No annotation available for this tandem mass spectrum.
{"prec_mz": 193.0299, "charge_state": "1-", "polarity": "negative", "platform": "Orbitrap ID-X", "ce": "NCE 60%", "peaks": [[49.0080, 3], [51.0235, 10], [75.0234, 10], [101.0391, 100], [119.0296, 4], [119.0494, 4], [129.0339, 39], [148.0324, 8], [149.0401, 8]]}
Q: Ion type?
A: [M-H]-
Q: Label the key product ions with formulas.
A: 149.0401 C9H6FO-; 148.0324 C9H5FO-; 129.0339 C9H5O-; 119.0296 C8H4F-; 101.0391 C8H5-
Q: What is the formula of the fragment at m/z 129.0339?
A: C9H5O-
Q: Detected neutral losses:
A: CO2 (carbon dioxide) to 149.0401
Q: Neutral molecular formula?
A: C10H7FO3
Q: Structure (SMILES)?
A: O=C(O)Cc1coc2cc(F)ccc12
